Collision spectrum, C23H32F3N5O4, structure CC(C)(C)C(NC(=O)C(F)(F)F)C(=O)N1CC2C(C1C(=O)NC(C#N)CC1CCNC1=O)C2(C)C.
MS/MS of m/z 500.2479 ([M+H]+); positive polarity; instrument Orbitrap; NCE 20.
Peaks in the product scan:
+++, over 30%: 110.0966 319.1645 | ++, 5 to 30%: 291.1830 | +, up to 5%: 68.0496 142.1586 182.0793 262.1562 274.1562
